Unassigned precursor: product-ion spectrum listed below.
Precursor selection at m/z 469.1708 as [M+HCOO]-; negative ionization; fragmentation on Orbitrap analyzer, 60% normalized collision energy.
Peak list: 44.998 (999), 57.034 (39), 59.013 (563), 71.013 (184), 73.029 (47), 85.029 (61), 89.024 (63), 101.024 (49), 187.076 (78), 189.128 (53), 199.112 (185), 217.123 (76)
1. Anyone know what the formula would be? C21H28O9
2. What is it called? Crepidiaside B
3. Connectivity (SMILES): CC1=C2C(=O)C=C(COC3OC(CO)C(O)C(O)C3O)C2C2OC(=O)C(C)C2CC1
